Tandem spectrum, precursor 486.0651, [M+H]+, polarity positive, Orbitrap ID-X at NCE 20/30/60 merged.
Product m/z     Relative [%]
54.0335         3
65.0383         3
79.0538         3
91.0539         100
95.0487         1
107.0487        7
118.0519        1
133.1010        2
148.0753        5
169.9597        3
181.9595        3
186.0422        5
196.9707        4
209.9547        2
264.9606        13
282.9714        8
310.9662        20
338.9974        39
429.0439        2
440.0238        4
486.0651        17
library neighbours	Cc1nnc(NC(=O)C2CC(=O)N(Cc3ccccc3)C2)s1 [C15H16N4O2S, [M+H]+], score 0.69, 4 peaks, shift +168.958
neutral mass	485.0586
formula	C22H20BrN3O5
fragments	338.9974 C13H12BrN2O4+; 310.9662 C11H8BrN2O4+; 282.9714 C10H8BrN2O3+; 264.9606 C10H6BrN2O2+; 91.0539 C7H7+
diagnostic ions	91.0539 = benzyl/tropylium
smiles	CCOC(=O)c1nn(-c2cccc(Br)c2)c(=O)cc1OCC(=O)NCc1ccccc1
